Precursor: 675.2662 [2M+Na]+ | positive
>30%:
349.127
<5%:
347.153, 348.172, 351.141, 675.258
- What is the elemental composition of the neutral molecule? C17H18N4O3
- What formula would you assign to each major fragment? 349.127 C17H18N4NaO3+
- Instrument: Bruker timsTOF Pro 2
- Which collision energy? 20/40/60 eV combined
- CCS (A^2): 248.0
